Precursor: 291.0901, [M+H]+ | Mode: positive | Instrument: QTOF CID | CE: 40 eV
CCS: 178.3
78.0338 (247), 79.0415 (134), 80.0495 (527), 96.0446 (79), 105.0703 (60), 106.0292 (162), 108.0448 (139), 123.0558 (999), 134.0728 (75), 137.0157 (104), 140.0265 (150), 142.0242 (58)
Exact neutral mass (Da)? 290.0822. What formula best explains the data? C15H15ClN2O2. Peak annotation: 123.0558 C6H7N2O+; 80.0495 C5H6N+; 78.0338 C5H4N+. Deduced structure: COCC(NC(=O)c1cccnc1)c1ccc(Cl)cc1.
